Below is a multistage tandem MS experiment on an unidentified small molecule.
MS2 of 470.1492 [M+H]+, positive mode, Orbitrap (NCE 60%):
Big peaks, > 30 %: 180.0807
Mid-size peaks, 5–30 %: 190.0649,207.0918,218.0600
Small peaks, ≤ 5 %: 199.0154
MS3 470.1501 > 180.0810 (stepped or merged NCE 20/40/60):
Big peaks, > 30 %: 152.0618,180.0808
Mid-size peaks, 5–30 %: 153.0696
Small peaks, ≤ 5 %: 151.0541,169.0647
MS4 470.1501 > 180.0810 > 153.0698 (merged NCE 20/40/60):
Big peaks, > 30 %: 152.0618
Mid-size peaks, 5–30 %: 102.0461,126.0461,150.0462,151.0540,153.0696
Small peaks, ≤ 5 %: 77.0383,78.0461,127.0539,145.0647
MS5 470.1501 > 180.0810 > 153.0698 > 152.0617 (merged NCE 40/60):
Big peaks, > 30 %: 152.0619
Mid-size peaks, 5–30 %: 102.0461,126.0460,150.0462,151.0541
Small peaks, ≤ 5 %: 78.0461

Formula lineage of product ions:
C22H21F5N3O3+ -(C9H11F5N2O3)-> C13H10N+ -(CHN)-> C12H9+ -(H)-> C12H8+
Which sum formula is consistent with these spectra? C22H20F5N3O3
Can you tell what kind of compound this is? Dibenzazepines
Structure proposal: CC(C)(C(=O)NCC(F)(F)C(F)(F)F)C(=O)NC1C(=O)Nc2ccccc2-c2ccccc21
